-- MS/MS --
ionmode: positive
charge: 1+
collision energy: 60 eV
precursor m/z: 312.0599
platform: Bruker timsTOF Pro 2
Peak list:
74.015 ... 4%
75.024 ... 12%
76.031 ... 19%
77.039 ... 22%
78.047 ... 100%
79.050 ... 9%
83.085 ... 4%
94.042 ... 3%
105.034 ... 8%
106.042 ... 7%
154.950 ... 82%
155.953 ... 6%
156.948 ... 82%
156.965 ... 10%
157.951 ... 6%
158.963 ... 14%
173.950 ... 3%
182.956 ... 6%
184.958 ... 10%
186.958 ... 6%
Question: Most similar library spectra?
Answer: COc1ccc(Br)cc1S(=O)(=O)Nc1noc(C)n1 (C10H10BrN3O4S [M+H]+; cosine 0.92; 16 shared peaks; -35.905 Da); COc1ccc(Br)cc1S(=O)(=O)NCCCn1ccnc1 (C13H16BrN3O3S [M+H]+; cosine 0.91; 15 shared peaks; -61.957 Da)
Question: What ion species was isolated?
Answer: [M+H]+
Question: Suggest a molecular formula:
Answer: C14H18BrNO2
Question: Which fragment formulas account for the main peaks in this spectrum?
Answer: 154.950 C6H4Br+, 78.047 C6H6+, 77.039 C6H5+, 76.031 C6H4+, 75.024 C6H3+
Question: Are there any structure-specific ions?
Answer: 77.039 = phenyl
Question: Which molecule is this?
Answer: 2-(2-bromophenoxy)-N-cyclohexylacetamide
Question: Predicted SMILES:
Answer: O=C(COc1ccccc1Br)NC1CCCCC1
